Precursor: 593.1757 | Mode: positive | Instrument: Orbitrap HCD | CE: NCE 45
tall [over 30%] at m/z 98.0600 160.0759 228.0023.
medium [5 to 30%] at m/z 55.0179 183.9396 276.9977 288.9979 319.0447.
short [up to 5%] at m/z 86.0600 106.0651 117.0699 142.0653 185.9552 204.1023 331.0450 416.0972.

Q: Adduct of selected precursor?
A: [M]+
Q: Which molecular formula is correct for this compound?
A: C30H34BrN4O4+
Q: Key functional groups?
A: amide, carbamate, benzene ring, pyridine, aryl bromide
Q: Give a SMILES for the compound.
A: CCC[n+]1cc(Br)cc(C(=O)N(CCC(=O)NCCOC(=O)N2CCc3ccccc3C2)c2ccccc2)c1
